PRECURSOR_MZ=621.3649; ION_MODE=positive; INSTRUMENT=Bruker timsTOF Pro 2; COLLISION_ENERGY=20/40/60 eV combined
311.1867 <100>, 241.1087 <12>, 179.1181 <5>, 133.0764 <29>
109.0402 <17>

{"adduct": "[2M+H]+", "formula": "C18H22N4O", "precursor_ion": "C36H45N8O2+", "rdbe": "10", "smiles": "CCC(CC)n1ncc(C(=O)Nc2ccccc2CC#N)c1C"}
